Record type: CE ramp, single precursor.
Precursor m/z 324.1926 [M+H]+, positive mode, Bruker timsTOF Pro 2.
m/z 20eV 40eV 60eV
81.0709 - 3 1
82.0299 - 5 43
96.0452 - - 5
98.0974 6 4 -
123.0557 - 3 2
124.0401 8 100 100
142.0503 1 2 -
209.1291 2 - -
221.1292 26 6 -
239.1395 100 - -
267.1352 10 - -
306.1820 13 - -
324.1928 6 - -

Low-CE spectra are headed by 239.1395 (C12H19N2O3+); high-CE spectra are headed by 124.0401 (C6H6NO2+).
Which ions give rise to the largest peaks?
306.1820 C16H24N3O3+, 267.1352 C13H19N2O4+, 239.1395 C12H19N2O3+, 221.1292 C12H17N2O2+, 124.0401 C6H6NO2+, 82.0299 C4H4NO+
Neutral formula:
C16H25N3O4
SMILES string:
CCCCC(NC(=O)c1nc(C)oc1C)C(O)C(=O)NC1CC1
Known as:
N-cyclopropyl-3-[(2,5-dimethyl-1,3-oxazol-4-yl)formamido]-2-hydroxyheptanamide
